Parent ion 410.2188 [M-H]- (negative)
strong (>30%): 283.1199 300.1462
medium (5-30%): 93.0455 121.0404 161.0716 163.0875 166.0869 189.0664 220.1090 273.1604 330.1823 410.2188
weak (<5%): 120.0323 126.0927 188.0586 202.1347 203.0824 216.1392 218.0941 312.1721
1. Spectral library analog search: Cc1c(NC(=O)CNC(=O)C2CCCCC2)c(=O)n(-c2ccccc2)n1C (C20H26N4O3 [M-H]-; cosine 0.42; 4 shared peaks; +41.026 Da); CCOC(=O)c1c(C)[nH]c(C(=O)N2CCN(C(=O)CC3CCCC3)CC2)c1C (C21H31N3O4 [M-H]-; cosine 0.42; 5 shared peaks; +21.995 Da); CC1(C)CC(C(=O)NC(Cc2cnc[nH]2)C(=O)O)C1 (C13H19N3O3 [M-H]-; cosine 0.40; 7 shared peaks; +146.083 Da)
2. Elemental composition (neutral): C22H29N5O3
3. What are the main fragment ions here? 300.1462 C15H18N5O2-; 283.1199 C15H15N4O2-; 220.1090 C11H14N3O2-
4. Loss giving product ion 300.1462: C7H10O
5. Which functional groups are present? amide, benzene ring, imidazole
6. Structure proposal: CNC(=O)c1cccc(CNC(=O)C(Cc2c[nH]cn2)NC(=O)C2CCCCC2)c1
7. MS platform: Bruker timsTOF Pro 2
8. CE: 40 eV
9. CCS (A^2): 208.0
